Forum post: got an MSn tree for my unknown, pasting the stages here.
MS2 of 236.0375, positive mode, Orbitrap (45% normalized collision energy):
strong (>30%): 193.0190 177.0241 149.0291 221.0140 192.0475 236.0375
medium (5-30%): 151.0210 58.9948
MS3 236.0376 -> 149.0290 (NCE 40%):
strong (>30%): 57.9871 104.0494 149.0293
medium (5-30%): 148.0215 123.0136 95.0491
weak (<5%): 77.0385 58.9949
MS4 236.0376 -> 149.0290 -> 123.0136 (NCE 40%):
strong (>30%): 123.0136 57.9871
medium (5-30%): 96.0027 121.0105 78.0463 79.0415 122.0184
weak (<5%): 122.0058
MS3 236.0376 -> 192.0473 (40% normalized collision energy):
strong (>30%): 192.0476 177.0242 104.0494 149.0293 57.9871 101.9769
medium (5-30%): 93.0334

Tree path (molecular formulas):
C11H10NO3S+ -(C3H3O3)-> C8H7NS+ -(C2H2)-> C6H5NS+
C11H10NO3S+ -(CO2)-> C10H10NOS+
The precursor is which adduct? [M+H]+. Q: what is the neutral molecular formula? C11H9NO3S. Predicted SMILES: COc1ccc(-c2ncc(C(=O)O)s2)cc1.
